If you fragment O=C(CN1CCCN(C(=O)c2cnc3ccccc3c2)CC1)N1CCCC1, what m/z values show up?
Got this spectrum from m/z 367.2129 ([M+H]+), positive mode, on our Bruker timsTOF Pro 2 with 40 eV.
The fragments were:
masses <- c(268.1445, 225.1025, 213.1025, 210.1603, 158.0604, 156.0448, 128.0501, 111.0922)
heights <- c(7, 100, 17, 3, 3, 47, 10, 4)
ion <- c("C16H18N3O+", "C14H13N2O+", "C13H13N2O+", "C11H20N3O+", "C10H8NO+", "C10H6NO+", "C9H6N+", "C6H11N2+")
CCS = 189.1
